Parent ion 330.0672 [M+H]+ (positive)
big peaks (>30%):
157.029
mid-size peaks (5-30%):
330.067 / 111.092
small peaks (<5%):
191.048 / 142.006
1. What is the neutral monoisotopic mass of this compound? 329.0601
2. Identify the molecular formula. C13H16ClN3O3S
3. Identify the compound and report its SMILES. n1cn(C(C)C)cc1S(=O)(=O)Nc1ccc(OC)c(Cl)c1
4. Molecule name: N-(3-chloro-4-methoxyphenyl)-1-(propan-2-yl)-1H-imidazole-4-sulfonamide
5. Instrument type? Orbitrap ID-X
6. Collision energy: 20% (normalized)
